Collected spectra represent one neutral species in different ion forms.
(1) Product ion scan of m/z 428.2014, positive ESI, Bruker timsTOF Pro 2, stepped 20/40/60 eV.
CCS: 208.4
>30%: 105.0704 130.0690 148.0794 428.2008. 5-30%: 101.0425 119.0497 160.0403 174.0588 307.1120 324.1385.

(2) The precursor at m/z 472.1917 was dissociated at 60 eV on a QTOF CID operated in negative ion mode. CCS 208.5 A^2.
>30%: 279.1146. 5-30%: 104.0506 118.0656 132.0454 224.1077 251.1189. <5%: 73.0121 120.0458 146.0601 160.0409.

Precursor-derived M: 427.1941 from 428.2014 as [M+H]+; 427.1935 from 472.1917 as [M+HCOO]-.
Formula: C23H29N3O3S
Fragments: from the [M+HCOO]- precursor, 279.1146 C17H15N2O2-, 251.1189 C16H15N2O-, 132.0454 C8H6NO-, 118.0656 C8H8N-, 104.0506 C7H6N-
Smiles: Cc1ccc(CNC(=O)c2cccc(CNC(=O)N3CCS(=O)CC(C)C3)c2)cc1
Name: 6-methyl-N-[(3-{[(4-methylphenyl)methyl]carbamoyl}phenyl)methyl]-1-oxo-1lambda4,4-thiazepane-4-carboxamide
